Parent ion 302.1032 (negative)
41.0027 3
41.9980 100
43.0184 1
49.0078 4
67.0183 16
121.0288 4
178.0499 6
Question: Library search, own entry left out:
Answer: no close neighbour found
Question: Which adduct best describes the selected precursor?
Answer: [M-H]-
Question: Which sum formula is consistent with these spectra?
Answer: C16H17NO5
Question: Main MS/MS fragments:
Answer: 67.0183 C4H3O-, 49.0078 C4H-, 41.9980 CNO-
Question: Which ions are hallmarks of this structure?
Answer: 41.9980 = cyanate
Question: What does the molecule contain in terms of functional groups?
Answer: ester, amide, alcohol, methoxy, benzene ring, furan
Question: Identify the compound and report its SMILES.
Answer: COC(=O)c1ccc(C(=O)NCCC(O)c2ccco2)cc1
Question: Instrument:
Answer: Orbitrap ID-X
Question: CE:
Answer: 60% (normalized)
